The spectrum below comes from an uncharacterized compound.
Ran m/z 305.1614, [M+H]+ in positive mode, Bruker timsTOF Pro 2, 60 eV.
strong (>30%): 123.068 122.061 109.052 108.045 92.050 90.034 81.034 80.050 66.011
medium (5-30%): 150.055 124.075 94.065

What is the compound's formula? C15H20N4O3. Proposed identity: (3aR,7aS)-5-(2-methoxy-6-methylpyridine-4-carbonyl)-1-methyl-octahydro-1H-imidazo[4,5-c]pyridin-2-one. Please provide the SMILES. C12CN(C(=O)c3cc(C)nc(OC)c3)CCC1N(C)C(=O)N2.
